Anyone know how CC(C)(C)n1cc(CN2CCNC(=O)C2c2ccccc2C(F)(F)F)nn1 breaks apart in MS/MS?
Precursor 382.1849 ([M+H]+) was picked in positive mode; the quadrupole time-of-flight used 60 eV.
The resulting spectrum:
(159.0422; 100) (C8H6F3+) / (157.0765; 92) (C10H9N2+) / (154.0465; 83) (C8H6F2N+) / (185.0706; 81) (C11H9N2O+) / (177.0823; 66) / (224.0752; 66)
(168.0536; 63) / (205.0765; 57)
CCS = 186.8
